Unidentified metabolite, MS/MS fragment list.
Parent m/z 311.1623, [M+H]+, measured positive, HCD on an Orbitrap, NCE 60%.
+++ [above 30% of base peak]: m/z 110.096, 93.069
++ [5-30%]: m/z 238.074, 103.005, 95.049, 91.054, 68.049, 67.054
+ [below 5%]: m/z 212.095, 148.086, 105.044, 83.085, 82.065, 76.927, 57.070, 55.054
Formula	C15H23ClN4O
Smiles	CC(C)(C)NC(=O)N1C2CCC1CC(n1cc(Cl)cn1)C2
